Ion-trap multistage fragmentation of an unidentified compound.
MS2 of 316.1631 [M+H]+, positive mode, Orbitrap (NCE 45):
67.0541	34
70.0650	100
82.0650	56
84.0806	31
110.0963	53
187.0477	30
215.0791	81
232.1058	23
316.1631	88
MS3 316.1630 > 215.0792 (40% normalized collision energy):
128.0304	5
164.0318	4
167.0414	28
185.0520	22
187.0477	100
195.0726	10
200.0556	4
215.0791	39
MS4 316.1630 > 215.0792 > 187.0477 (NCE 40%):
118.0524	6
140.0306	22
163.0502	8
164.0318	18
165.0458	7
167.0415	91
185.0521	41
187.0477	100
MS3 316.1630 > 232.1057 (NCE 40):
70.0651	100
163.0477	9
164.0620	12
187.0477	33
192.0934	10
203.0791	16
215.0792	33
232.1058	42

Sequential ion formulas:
C15H21F3N3O+ -(C5H11NO)-> C10H10F3N2+ -(C2H4)-> C8H6F3N2+
C15H21F3N3O+ -(C5H8O)-> C10H13F3N3+
formula	C15H20F3N3O
smiles	FC(F)(F)c1cccnc1NC1CCN(C2CCOCC2)C1
